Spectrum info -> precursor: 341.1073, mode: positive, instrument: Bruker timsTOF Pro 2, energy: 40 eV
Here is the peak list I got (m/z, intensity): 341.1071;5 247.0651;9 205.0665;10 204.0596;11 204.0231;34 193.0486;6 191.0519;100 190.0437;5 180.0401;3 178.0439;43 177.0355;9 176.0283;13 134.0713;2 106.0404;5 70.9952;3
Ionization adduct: [M+H]+. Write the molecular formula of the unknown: C17H16N4O2S. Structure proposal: Cc1nc(-c2ncccn2)sc1C(=O)NCCOc1ccccc1.
